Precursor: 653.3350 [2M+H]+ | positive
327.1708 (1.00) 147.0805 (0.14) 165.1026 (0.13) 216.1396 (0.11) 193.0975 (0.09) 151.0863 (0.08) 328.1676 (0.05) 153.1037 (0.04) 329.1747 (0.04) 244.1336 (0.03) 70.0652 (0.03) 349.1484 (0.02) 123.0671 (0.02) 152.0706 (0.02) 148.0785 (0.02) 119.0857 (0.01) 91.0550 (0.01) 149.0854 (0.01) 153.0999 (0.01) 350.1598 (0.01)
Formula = C19H22N2O3
Diagnostic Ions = 70.0652 = pyrrolinium (proline/pyrrolidine immonium)
Rdbe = 10
Smiles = Cc1cc(C2CCCN2C(=O)COc2ccc3c(c2)CCC3)no1
Name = 2-(2,3-dihydro-1H-inden-5-yloxy)-1-[2-(5-methyl-1,2-oxazol-3-yl)pyrrolidin-1-yl]ethan-1-one
Instrument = Bruker timsTOF Pro 2
Collision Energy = stepped 20/40/60 eV
Ccs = 251.0
